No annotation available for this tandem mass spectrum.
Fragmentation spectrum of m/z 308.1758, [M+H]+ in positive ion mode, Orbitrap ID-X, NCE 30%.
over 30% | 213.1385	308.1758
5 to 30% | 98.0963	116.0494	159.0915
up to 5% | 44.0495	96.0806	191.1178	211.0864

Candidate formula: C19H21N3O. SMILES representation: N#Cc1ccc(CN2CCCC(COc3ccncc3)C2)cc1.
